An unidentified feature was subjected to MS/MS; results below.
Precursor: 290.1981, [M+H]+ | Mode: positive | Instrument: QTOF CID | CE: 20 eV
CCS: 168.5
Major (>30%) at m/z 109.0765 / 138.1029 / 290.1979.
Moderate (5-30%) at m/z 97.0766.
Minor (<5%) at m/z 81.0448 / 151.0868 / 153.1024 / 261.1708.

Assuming [M+H]+, subtracting the adduct gives 290.1981 - 1.0073 = 289.1908 Da for the neutral.
Considering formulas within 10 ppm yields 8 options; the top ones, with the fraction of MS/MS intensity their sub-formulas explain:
C15H23N5O +1.9 ppm, 100%
C12H24FN5O2 -2.0 ppm, 99%
C13H28N3O2P -3.8 ppm, 99%
C14H27NO5 +6.6 ppm, 48%
C12H27N5OS -9.7 ppm, 98%
Taking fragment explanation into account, C15H23N5O ranks highest (+1.9 ppm; RDBE 7).
Fragment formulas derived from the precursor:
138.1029 C7H12N3+, loss of C8H12N2O
109.0765 C6H9N2+, loss of C9H15N3O
97.0766 C5H9N2+, loss of C10H15N3O
Fragmentation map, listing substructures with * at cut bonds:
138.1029 *CNCc1cncn1CC
109.0765 *Cc1cncn1CC
97.0766 *c1cncn1CC
Here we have [(1-ethyl-1H-imidazol-5-yl)methyl]({[(2R,3S)-2-(1H-pyrazol-4-yl)oxan-3-yl]methyl})amine, C15H23N5O, whose SMILES is n1cc(C2OCCCC2CNCc2cncn2CC)c[nH]1.
